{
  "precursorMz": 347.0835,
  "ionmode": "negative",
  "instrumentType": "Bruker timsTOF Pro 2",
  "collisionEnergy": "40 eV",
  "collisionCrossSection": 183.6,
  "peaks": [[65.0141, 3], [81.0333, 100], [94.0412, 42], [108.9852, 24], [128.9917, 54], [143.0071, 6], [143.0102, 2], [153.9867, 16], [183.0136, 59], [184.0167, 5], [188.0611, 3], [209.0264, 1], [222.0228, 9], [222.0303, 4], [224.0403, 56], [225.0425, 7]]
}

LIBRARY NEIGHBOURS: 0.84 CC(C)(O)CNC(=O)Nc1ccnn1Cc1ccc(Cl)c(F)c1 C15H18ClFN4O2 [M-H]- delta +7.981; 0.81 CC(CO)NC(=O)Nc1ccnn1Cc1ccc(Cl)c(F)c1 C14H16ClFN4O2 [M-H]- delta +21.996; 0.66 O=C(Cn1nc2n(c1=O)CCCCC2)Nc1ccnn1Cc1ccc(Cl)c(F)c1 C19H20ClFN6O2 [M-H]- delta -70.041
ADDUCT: [M-H]-
CANDIDATE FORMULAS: C20H13FN2O3 (-0.7 ppm), C15H14ClFN6O (+1.8 ppm), C17H17ClN2O4 (+8.9 ppm), C28H12 (-9.0 ppm); 109 CHNOPSFCl formulas within 10 ppm
FORMULA: C15H14ClFN6O
FRAGMENTS: 224.0403 C10H8ClFN3-, 128.9917 C6H3ClF-, 94.0412 C4H4N3-
SMILES: Cn1cc(NC(=O)Nc2ccnn2Cc2ccc(Cl)c(F)c2)cn1
